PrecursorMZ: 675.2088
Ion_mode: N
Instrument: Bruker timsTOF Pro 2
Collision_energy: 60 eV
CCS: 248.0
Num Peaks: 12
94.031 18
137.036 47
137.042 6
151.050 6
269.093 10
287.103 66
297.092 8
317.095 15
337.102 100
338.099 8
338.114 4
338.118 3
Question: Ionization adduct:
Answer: [2M-H]-
Question: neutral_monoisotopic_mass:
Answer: 338.1078
Question: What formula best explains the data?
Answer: C16H16F2N2O4
Question: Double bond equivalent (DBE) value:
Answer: 9
Question: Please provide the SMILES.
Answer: COc1cc(CCNC(=O)c2ccc(=O)[nH]c2)ccc1OC(F)F
